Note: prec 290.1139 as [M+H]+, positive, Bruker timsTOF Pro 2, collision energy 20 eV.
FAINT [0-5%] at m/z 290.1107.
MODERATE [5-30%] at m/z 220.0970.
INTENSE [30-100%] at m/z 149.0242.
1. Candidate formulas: C14H15N3O4 (+1.3 ppm), C12H20NO5P (-4.4 ppm), C8H16N7O3P (+4.8 ppm), C12H12FN7O (-7.3 ppm), C14H18ClF2NO (+7.4 ppm); 33 CHNOPSFCl formulas within 10 ppm
2. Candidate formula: C14H15N3O4
3. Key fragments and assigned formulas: 220.0970 C12H14NO3+; 149.0242 C8H5O3+
4. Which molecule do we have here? 4-{[2-methyl-1-(1,2,4-oxadiazol-3-yl)propyl]carbamoyl}benzoic acid
5. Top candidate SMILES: CC(C)C(NC(=O)c1ccc(C(=O)O)cc1)c1ncon1
